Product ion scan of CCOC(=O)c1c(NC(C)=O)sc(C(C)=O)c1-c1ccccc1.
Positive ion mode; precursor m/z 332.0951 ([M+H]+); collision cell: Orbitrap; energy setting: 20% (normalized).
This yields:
| m/z | rel. int. | ion |
|---|---|---|
| 244.0422 | 95 | C13H10NO2S+ |
| 286.0529 | 100 | C15H12NO3S+ |
| 290.0843 | 11 | C15H16NO3S+ |
| 332.0945 | 9 | C17H18NO4S+ |
